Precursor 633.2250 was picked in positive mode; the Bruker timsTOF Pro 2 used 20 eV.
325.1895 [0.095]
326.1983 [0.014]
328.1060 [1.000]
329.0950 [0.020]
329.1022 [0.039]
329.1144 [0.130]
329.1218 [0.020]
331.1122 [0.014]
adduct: [2M+Na]+
formula: C15H16FN3O3
